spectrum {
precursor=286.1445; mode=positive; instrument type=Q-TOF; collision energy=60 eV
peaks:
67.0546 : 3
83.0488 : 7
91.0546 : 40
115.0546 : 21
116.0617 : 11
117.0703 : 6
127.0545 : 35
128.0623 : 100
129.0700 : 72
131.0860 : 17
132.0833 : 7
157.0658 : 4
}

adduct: [M+H]+
neutral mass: 285.1365
fragments: 129.0700 C10H9+; 128.0623 C10H8+; 127.0545 C10H7+; 115.0546 C9H7+; 91.0546 C7H7+
diagnostic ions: 91.0546 = benzyl/tropylium
formula: C17H19NO3
groups: imide; benzene ring
smiles: O=C1CC2(CCc3ccccc32)C(=O)N1CC1CCOC1
